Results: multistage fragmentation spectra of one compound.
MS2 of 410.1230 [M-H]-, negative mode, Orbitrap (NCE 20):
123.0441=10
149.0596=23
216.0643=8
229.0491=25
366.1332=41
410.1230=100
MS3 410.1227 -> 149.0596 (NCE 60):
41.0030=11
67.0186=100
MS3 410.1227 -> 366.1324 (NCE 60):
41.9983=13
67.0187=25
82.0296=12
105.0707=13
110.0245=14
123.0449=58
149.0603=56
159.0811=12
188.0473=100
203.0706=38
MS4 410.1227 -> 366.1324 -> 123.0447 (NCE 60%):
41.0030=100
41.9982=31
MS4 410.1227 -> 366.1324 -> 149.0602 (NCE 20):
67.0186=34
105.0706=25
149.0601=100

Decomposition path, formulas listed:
C22H20NO7- -(C13H11NO5)-> C9H9O2-
C22H20NO7- -(CO2)-> C21H20NO5- -(C12H11NO3)-> C9H9O2-
formula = C22H21NO7
class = Organic acids and derivatives > Carboxylic acids and derivatives > Amino acids, peptides, and analogues
smiles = Cc1cc(O)c2c(C)c(CC(=O)NC(Cc3ccc(O)cc3)C(=O)O)c(=O)oc2c1
name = EiM07-29502
